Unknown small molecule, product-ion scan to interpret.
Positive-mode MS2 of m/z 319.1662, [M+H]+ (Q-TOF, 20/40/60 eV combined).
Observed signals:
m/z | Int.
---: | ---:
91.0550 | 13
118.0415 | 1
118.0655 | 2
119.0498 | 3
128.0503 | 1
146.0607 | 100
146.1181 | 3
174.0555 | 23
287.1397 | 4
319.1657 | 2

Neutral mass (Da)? 318.1580. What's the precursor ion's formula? C17H23N2O4+. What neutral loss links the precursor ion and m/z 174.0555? C7H15NO2. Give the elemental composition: C17H22N2O4. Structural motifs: amide; lactam; methoxy; benzene ring; morpholine. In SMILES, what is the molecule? COCCC1COCCN1C(=O)CN1Cc2ccccc2C1=O.
